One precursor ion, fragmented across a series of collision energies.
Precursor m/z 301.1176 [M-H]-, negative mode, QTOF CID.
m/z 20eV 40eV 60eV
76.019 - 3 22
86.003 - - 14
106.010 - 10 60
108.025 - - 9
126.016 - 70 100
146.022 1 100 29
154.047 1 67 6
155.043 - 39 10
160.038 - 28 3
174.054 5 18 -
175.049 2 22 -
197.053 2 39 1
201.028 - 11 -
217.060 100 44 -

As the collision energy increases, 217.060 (C9H8F3N2O-) gives way to 126.016 (C6H2F2N-) as the dominant ion.
formula	C14H17F3N2O2
smiles	C1CCCC1(O)CC(=O)NCc1cccc(C(F)(F)F)n1
name	2-(1-hydroxycyclopentyl)-N-{[6-(trifluoromethyl)pyridin-2-yl]methyl}acetamide
